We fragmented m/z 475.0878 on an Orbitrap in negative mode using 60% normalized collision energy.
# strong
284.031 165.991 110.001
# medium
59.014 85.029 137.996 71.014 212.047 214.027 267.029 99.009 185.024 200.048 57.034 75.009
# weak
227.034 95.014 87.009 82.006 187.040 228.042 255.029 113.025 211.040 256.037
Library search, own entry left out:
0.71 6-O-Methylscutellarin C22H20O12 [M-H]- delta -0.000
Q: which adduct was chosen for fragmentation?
[M-H]-
State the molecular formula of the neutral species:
C22H20O12
Class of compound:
Flavonoid glycosides
Elucidated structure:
O1C(Oc2cc3oc(-c4ccccc4O)cc(=O)c3c(O)c2OC)C(O)C(O)C(O)C1C(=O)O
